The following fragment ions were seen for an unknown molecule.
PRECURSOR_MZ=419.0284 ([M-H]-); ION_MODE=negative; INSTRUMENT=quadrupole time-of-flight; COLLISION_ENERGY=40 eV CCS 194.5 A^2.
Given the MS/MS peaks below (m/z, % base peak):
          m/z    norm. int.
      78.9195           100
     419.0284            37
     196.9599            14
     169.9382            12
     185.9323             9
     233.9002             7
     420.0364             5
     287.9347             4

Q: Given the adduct [M-H]-, what is the neutral mass? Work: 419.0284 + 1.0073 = 420.0357 Da.
Elemental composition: C15H21BrN2O5S, +0.5 ppm, RDBE 6.
Consistent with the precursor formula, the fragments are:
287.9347 C9H7BrNO3S-, loss of C6H13NO2
169.9382 C6H3BrO-, loss of C9H17N2O4S
78.9195 Br-, loss of C15H20N2O5S; bromide
Substructure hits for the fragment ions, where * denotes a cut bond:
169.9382 *Oc1ccc(*)cc1Br
This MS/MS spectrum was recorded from CCOC(=O)N1CCC(NS(=O)(=O)c2ccc(OC)c(Br)c2)CC1, which has the formula C15H21BrN2O5S.
